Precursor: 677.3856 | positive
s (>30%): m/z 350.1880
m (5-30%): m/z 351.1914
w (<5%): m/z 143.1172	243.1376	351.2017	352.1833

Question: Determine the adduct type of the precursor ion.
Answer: [2M+Na]+
Question: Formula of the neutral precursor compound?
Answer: C16H29N3O2S
Question: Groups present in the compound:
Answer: amide, urea, thioether
Question: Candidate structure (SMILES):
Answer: CCSC1CCCC(NC(=O)N2CCCN(C(C)=O)CC2)C1
Question: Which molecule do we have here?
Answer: 4-acetyl-N-[3-(ethylsulfanyl)cyclohexyl]-1,4-diazepane-1-carboxamide
Question: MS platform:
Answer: Bruker timsTOF Pro 2
Question: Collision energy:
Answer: 60 eV
Question: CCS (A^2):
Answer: 258.1
